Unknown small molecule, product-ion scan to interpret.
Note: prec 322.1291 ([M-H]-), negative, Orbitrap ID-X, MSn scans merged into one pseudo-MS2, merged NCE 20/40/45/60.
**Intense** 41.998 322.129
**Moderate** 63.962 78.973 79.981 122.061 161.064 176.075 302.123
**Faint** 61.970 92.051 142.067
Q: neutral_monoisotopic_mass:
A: 323.1367
Q: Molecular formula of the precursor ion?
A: C14H22F2NO3S-
Q: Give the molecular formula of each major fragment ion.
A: 302.123 C14H21FNO3S-; 176.075 C7H14NO2S-; 41.998 CNO-
Q: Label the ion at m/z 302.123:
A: C14H21FNO3S-
Q: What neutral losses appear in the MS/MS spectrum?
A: FH (hydrogen fluoride) to 302.123
Q: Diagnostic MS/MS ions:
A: 41.998 = cyanate
Q: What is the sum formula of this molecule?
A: C14H23F2NO3S
Q: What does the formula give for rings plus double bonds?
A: 3
Q: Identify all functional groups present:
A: amide; sulfonamide
Q: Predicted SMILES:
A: O=C(NS(=O)(=O)CC1CCCCC1)C1CCCC1C(F)F
